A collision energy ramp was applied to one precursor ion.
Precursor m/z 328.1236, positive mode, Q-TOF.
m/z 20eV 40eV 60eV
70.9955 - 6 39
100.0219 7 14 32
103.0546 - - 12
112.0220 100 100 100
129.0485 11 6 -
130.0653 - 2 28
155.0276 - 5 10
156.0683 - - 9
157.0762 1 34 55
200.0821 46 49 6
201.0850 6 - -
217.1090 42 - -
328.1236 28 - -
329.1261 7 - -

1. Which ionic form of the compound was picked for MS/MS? [M+H]+
2. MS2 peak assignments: 217.1090 C11H13N4O+; 200.0821 C11H10N3O+; 157.0762 C10H9N2+; 155.0276 C6H7N2OS+; 129.0485 C5H9N2S+; 112.0220 C5H6NS+; 100.0219 C4H6NS+
3. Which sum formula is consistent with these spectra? C16H17N5OS
4. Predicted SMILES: Cc1ncc(CNC(=O)NCc2cccc(-n3cccn3)c2)s1
